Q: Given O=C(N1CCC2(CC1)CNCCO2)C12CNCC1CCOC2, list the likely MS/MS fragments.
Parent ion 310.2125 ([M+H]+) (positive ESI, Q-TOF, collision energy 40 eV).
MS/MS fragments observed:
67.0544:4[C5H7+] 68.0495:5[C4H6N+] 79.0541:7[C6H7+] 81.0702:4[C6H9+] 82.0650:34[C5H8N+] 94.0650:7[C6H8N+] 95.0495:4[C6H7O+] 96.0810:35[C6H10N+] 97.0651:46[C6H9O+] 98.0968:5[C6H12N+] 108.0812:12[C7H10N+] 110.0602:6[C6H8NO+] 112.0761:6[C6H10NO+] 125.0600:20[C7H9O2+] 126.0918:100[C7H12NO+] 140.1071:9[C8H14NO+] 154.0869:33[C8H12NO2+] 157.1341:68[C8H17N2O+] 169.1335:9[C9H17N2O+] 310.2126:15[C16H28N3O3+]
Ion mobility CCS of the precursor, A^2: 176.4
